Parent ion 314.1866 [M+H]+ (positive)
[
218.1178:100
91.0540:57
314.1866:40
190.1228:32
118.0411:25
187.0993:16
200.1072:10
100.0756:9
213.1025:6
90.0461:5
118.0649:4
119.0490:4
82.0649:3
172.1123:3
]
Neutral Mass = 313.1790
Formula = C18H23N3O2
Fragments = 218.1178 C13H16NO2+; 190.1228 C12H16NO+; 187.0993 C12H13NO+; 118.0411 C8H6O+; 91.0540 C7H7+
Rdbe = 9
Smiles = Cc1cc(C)n(Cc2ccc(C(=O)N3CCC(CO)C3)cc2)n1
Name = (1-{4-[(3,5-dimethyl-1H-pyrazol-1-yl)methyl]benzoyl}pyrrolidin-3-yl)methanol
Instrument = Orbitrap ID-X
Collision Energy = NCE 20/30/60 merged
